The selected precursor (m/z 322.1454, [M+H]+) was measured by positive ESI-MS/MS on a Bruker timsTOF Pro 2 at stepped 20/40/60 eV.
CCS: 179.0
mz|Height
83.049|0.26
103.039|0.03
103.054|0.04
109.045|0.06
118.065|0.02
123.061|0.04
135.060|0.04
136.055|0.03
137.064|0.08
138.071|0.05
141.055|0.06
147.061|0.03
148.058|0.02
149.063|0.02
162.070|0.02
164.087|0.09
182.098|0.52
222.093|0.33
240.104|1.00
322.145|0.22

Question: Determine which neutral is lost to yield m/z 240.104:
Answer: C5H6O
Question: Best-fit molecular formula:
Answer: C17H20FNO4
Question: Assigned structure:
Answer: O=C(OCC(=O)N1CCOC(c2ccc(F)cc2)C1)C1CCC1
